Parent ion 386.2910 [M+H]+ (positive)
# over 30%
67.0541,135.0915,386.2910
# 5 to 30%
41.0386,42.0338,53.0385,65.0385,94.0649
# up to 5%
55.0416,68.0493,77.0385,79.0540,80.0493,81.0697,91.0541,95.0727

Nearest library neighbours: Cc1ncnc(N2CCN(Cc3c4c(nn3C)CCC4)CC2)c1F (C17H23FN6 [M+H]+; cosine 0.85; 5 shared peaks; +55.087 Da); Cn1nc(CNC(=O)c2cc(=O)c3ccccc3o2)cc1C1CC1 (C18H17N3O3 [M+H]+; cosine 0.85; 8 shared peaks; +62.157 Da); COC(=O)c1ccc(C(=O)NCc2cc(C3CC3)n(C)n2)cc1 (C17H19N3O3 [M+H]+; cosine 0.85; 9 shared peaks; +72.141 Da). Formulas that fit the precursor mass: C22H43NS2 (+0.1 ppm), C22H35N5O (-1.1 ppm), C14H37ClFN9 (-1.9 ppm), C19H36FN5O2 (-4.1 ppm); 6 CHNOPSFCl formulas within 5 ppm. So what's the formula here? C22H35N5O. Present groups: tertiary amine; piperidine; piperazine; pyrazole; alkyne. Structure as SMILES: CN1CCN(CC#CCOC2CCN(Cc3c4c(nn3C)CCC4)CC2)CC1. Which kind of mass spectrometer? Orbitrap ID-X, MSn scans merged into one pseudo-MS2. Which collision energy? NCE 20/40/45/60 merged.
